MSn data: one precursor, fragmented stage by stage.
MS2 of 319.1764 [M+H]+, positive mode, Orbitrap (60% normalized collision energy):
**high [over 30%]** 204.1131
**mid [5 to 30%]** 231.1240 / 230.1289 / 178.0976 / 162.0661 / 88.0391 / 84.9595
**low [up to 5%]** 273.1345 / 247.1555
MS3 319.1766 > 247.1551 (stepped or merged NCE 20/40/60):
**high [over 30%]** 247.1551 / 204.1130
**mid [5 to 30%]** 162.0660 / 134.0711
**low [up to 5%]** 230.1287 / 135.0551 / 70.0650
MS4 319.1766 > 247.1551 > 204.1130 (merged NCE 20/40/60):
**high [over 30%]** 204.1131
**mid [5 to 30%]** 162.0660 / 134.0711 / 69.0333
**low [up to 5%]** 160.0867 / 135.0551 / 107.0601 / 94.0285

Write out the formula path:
C16H23N4O3+ -(C3H4O2)-> C13H19N4O+ -(C2H5N)-> C11H14N3O+
State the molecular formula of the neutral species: C16H22N4O3
SMILES: CCOC(=O)N1CCN(c2ncc3c(n2)CC(C)CC3=O)CC1
